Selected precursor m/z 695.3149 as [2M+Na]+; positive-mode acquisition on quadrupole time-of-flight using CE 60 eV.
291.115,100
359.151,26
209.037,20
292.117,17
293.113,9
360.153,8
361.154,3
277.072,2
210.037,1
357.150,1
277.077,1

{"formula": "C16H24N4O2S", "rdbe": "7"}
